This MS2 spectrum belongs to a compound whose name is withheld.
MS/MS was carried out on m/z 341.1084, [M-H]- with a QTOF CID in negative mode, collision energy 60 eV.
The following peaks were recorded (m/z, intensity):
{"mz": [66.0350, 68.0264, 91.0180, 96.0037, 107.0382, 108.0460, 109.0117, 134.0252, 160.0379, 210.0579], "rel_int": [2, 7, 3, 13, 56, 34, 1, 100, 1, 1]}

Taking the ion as [M-H]-, the neutral mass is 341.1084 + 1.0073 = 342.1157 Da.
Mass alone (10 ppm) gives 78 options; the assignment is C17H18N4O2S, error +1.8 ppm, RDBE 11.
Main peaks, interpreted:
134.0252 C7H4NO2-, loss of C10H13N3S
108.0460 C6H6NO-, loss of C11H11N3OS
96.0037 C5H4S-, loss of C12H13N4O2
68.0264 C2H2N3-, loss of C15H15NO2S
Record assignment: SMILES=O=C(CCc1ccsc1)Nc1cccc(OCCn2cncn2)c1; formula=C17H18N4O2S
